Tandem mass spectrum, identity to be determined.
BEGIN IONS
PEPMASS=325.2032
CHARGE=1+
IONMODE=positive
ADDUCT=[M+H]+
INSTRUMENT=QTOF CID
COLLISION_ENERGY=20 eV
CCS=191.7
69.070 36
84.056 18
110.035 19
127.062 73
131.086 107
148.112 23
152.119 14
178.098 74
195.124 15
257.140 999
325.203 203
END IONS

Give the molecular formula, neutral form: C19H24N4O
Predicted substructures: urea; benzene ring; pyrazole
Structure, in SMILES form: CC(C1CC1)n1cc(NC(=O)NC2CCc3ccccc3C2)cn1
